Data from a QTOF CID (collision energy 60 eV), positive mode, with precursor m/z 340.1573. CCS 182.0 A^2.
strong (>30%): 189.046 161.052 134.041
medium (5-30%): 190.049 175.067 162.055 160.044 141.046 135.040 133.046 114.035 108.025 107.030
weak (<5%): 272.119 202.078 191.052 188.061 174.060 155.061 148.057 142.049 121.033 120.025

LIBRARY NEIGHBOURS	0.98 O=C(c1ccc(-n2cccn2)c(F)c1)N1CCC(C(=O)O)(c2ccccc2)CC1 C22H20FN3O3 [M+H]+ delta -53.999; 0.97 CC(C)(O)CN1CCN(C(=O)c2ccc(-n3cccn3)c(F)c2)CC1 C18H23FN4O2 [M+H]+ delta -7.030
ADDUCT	[M+H]+
NEUTRAL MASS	339.1495
CANDIDATE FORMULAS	C20H22ClN3 (-0.6 ppm), C18H18FN5O (+1.4 ppm), C14H26FNO5S (-4.6 ppm), C18H21N5S (-5.1 ppm), C18H23F2NOS (+9.4 ppm); 43 CHNOPSFCl formulas within 10 ppm
FORMULA	C18H18FN5O
GROUPS	amide; benzene ring; pyrrolidine; pyrazole; aryl fluoride
SMILES	O=C(c1ccc(-n2cccn2)c(F)c1)N1CCCC1Cn1cccn1
